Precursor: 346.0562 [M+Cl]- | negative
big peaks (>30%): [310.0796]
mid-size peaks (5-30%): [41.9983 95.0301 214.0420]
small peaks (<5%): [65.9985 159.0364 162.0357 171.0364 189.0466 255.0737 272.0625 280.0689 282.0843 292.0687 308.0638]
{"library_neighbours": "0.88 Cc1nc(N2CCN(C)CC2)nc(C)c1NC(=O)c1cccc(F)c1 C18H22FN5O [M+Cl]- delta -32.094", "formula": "C17H11F2N3O", "fragments": "310.0796 C17H10F2N3O-; 214.0420 C11H5FN3O-; 95.0301 C6H4F-", "smiles": "O=C(Nc1cnc(-c2ccc(F)cc2)nc1)c1ccc(F)cc1", "name": "4-fluoro-N-[2-(4-fluorophenyl)pyrimidin-5-yl]benzamide", "instrument": "Orbitrap ID-X, MSn scans merged into one pseudo-MS2", "collision_energy": "stepped or merged NCE 15/20/40/60"}
